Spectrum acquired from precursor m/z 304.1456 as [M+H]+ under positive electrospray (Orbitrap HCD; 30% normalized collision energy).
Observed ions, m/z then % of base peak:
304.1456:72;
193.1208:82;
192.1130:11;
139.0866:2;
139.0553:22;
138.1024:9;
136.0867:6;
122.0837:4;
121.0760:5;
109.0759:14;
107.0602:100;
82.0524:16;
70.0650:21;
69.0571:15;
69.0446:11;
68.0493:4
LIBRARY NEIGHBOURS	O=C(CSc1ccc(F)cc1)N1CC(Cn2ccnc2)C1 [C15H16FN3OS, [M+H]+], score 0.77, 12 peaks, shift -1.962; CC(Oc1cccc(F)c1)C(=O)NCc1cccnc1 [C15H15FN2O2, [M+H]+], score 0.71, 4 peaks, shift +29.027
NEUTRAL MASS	303.1383
CANDIDATE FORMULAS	C16H18FN3O2 (+0.1 ppm), C7H20F2N7O2P (-0.3 ppm), C13H22ClF4N (+2.1 ppm), C10H24Cl2FN5 (-3.2 ppm), C19H17N3O (+3.8 ppm); 14 CHNOPSFCl formulas within 5 ppm
FORMULA	C16H18FN3O2
FRAGMENTS	193.1208 C10H15N3O+; 139.0553 C8H8FO+; 107.0602 C6H7N2+; 82.0524 C4H6N2+; 70.0650 C4H8N+
SMILES	CC(Oc1ccccc1F)C(=O)N1CC(Cn2ccnc2)C1
NAME	2-(2-fluorophenoxy)-1-{3-[(1H-imidazol-1-yl)methyl]azetidin-1-yl}propan-1-one
